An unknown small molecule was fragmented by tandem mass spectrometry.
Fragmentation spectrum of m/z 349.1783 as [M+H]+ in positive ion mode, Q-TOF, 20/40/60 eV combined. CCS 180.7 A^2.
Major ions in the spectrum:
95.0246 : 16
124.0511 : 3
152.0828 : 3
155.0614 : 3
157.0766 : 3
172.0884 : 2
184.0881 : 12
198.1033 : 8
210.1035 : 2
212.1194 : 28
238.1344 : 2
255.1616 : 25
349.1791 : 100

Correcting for [M+H]+, the parent compound comes out at 349.1783 - 1.0073 = 348.1710 Da.
For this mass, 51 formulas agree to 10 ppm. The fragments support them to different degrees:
C16H21FN6O2 +0.1 ppm, 100%
C17H25N4O2P -1.4 ppm, 100%
C18H25ClN4O -1.9 ppm, 96%
C19H20N6O +3.3 ppm, 100%
C16H24N6OS -6.3 ppm, 100%
Candidate C19H20N6O preferred (+3.3 ppm, RDBE 13); candidates such as C16H21FN6O2 achieve the same coverage only with more heteroatom kinds.
Explained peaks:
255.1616 C15H19N4+, loss of C4H2N2O
212.1194 C13H14N3+, loss of C6H7N3O
198.1033 C12H12N3+, loss of C7H9N3O
184.0881 C11H10N3+, loss of C8H11N3O
152.0828 C7H10N3O+, loss of C12H11N3
95.0246 C4H3N2O+, loss of C15H18N4
The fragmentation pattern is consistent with O=C(c1cc[nH]n1)N1CCCN(c2ccc(-c3ccccc3)nn2)CC1, formula C19H20N6O.
